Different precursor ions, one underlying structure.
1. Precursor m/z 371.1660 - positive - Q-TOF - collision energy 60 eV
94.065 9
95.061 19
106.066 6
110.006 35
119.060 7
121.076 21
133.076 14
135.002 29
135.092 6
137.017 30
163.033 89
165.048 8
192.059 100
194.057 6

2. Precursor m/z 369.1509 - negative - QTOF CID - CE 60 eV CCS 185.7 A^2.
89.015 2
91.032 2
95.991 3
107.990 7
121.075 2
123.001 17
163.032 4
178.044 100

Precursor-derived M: 370.1587 from 371.1660 as [M+H]+; 370.1582 from 369.1509 as [M-H]-.
{"formula": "C18H22N6OS", "fragments": "from the [M+H]+ precursor, 192.059 C9H10N3S+, 163.033 C8H7N2S+, 137.017 C6H5N2S+, 135.002 C6H3N2S+, 121.076 C7H9N2+", "smiles": "CCc1nc(NCC2CC(=O)N(C)C2c2cnn(C)c2)c2ccsc2n1"}
